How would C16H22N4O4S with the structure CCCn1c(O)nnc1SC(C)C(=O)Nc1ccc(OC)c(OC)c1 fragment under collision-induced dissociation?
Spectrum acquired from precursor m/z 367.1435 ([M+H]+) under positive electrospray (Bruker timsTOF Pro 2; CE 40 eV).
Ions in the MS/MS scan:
177.0795 100
144.0234 78
162.0557 40
172.0185 34
186.0703 34
214.0653 25
149.0842 18
85.0404 17
180.1028 16
134.0609 7
118.0079 6
165.0791 6
176.0713 5
102.0381 5
208.0968 5
165.0914 4
193.0744 4
148.0763 3
164.0712 3
160.0550 2
CCS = 191.2
